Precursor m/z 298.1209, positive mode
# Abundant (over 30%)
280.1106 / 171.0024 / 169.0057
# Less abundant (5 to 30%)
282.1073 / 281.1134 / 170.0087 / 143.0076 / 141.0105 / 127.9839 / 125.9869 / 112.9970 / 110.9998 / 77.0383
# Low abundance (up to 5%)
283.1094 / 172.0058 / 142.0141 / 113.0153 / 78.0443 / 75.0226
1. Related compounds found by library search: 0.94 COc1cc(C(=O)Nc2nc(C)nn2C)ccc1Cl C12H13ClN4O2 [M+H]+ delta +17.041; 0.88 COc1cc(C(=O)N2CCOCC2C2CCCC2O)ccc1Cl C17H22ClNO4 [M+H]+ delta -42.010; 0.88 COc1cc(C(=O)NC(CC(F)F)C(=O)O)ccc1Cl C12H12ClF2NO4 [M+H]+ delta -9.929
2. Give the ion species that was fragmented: [M+H]+
3. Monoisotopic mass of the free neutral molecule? 297.1132
4. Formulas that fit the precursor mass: C15H20ClNO3 (+1.5 ppm), C21H15NO (-5.9 ppm), C8H17ClFN7O2 (+6.7 ppm), C18H16FNO2 (-9.7 ppm); 32 CHNOPSFCl formulas within 10 ppm
5. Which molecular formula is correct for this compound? C15H20ClNO3
6. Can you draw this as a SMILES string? COc1cc(C(=O)N2CCCC2C(C)(C)O)ccc1Cl
7. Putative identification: 2-[1-(4-chloro-3-methoxybenzoyl)pyrrolidin-2-yl]propan-2-ol
8. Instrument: Bruker timsTOF Pro 2
9. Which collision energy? stepped 20/40/60 eV
10. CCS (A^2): 169.3
